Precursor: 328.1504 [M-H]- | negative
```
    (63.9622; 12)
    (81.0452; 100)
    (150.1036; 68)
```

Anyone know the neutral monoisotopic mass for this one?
329.1573
Identify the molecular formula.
C15H24FN3O2S
Exercise: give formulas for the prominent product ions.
150.1036 C8H12N3-, 81.0452 C4H5N2-, 63.9622 O2S-
Propose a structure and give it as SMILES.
C1CCC(CS(=O)(=O)N2CCCC(c3ccn[nH]3)C2)C1CF
Instrument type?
Bruker timsTOF Pro 2
Which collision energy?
60 eV
Collision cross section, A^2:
184.4
